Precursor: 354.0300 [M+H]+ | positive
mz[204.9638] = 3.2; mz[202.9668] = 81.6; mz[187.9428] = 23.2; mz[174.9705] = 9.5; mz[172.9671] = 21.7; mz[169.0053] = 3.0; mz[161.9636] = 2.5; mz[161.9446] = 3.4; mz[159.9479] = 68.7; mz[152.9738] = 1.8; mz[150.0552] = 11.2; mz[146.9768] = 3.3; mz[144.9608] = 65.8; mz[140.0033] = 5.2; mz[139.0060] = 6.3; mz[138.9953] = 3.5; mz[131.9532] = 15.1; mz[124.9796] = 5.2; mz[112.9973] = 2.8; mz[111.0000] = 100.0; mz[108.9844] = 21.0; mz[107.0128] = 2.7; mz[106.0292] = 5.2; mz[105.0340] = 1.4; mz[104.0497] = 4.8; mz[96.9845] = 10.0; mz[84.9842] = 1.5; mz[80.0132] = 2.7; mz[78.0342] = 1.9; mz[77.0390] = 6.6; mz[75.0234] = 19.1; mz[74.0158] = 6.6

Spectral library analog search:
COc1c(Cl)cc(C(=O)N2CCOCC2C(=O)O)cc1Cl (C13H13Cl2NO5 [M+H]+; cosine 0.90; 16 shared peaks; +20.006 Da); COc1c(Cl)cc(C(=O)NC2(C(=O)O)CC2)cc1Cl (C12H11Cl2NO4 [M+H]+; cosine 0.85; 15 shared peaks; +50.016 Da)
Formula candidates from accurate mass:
C16H13Cl2NO4 (+1.6 ppm), C15H7N5O4S (+2.4 ppm), C10H8ClN9O2S (+4.8 ppm); 127 CHNOPSFCl formulas within 10 ppm
Give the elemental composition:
C16H13Cl2NO4
Anyone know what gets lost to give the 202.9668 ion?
C8H9NO2
Proposed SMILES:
COc1c(Cl)cc(C(=O)Nc2ccc3c(c2)OCCO3)cc1Cl
Instrument:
Bruker timsTOF Pro 2
Collision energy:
60 eV
CCS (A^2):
259.9
